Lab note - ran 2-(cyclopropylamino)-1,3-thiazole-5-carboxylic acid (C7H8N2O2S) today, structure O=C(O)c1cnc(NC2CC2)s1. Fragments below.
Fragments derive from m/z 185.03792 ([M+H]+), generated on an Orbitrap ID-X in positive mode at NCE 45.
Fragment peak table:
[97.99288=100,100.00855=96,58.99468=95,41.03840=87,101.01636=72,86.00546=64,157.00619=60,145.00619=58,143.99835=58,113.01638=56,99.01331=50,114.03682=44]
